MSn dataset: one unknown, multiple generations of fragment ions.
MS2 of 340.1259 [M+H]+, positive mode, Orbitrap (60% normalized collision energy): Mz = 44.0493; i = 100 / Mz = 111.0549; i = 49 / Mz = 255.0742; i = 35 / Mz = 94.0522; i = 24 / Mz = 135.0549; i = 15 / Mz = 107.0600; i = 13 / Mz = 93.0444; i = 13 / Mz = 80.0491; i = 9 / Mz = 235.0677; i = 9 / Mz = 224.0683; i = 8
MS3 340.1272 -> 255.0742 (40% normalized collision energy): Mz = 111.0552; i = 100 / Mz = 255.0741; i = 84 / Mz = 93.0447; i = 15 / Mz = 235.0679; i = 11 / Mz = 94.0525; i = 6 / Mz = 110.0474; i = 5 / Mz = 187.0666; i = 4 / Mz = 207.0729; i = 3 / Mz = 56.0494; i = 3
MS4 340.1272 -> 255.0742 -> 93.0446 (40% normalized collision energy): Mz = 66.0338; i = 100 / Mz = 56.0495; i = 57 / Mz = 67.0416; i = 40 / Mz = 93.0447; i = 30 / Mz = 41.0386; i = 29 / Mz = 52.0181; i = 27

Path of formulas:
C16H17F3N3O2+ -(C4H7NO)-> C12H10F3N2O+ -(C7H5F3O)-> C5H5N2+
1. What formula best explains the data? C16H16F3N3O2
2. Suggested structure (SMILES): CC(N)CC(=O)Nc1ccc(Oc2ccc(C(F)(F)F)cc2)nc1
